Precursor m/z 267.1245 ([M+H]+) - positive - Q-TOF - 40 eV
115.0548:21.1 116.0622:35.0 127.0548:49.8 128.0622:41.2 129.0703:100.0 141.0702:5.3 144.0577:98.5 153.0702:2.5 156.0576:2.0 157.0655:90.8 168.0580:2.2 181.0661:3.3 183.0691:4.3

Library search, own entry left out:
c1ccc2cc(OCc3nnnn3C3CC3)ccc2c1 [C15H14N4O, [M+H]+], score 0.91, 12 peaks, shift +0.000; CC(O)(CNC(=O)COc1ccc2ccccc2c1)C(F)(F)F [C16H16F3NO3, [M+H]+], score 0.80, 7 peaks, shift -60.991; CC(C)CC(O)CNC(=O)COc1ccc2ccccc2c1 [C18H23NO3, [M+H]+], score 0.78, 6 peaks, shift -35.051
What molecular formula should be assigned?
C15H14N4O
Give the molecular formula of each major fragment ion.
157.0655 C11H9O+, 129.0703 C10H9+, 128.0622 C10H8+, 127.0548 C10H7+, 116.0622 C9H8+
Any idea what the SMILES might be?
c1ccc2c(OCc3nnnn3C3CC3)cccc2c1
